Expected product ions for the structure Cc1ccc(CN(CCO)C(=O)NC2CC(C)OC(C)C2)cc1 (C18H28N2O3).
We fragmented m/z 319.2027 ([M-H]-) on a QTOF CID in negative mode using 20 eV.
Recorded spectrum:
- Abundant (> 30 %): 146.0971 [C10H12N-]	319.2028 [C18H27N2O3-]
- Less abundant (5–30 %): 164.1147	164.1197	275.1381 [C15H19N2O3-]
CCS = 185.1
